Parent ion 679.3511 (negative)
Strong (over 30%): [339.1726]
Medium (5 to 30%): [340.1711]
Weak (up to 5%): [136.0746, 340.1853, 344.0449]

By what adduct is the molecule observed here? [2M-H]-
neutral_monoisotopic_mass: 340.1787
Formula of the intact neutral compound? C20H24N2O3
Can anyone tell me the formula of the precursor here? C40H47N4O6-
Instrument: Bruker timsTOF Pro 2
Which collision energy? 20/40/60 eV combined
CCS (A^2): 263.0
